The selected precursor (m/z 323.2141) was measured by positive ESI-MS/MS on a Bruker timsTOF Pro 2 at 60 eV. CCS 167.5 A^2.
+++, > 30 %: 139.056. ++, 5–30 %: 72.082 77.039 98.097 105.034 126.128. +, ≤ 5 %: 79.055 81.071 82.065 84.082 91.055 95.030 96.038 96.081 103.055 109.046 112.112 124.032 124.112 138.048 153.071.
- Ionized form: [M+H]+
- Give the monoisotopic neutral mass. 322.2057
- Elemental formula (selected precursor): C18H28FN2O2+
- Major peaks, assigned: 139.056 C8H8FO+; 126.128 C8H16N+; 124.112 C8H14N+; 109.046 C7H6F+; 105.034 C7H5O+; 98.097 C6H12N+; 96.038 C6H5F+; 72.082 C4H10N+
- To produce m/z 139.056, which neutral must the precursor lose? C10H20N2O
- Can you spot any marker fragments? 109.046 = fluorobenzyl
- Which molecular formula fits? C18H27FN2O2
- Proposed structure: C1(CNC(=O)CCc2ccc(OC)c(F)c2)CCCN(CC)C1
